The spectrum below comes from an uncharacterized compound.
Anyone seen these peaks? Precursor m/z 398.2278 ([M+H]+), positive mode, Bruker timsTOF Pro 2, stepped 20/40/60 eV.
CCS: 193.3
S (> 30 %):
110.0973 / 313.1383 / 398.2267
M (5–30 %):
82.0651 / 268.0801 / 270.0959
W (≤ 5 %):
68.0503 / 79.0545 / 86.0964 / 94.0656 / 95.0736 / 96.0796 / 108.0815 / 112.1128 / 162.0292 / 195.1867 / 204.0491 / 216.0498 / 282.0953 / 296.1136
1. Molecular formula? C18H26F3N7
2. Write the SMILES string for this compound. CN1CCC(CNc2cc(C(F)(F)F)nc3ncnn23)(N2CCCCC2)CC1
3. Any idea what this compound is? N-({1'-methyl-[1,4'-bipiperidin]-4'-yl}methyl)-5-(trifluoromethyl)-[1,2,4]triazolo[1,5-a]pyrimidin-7-amine
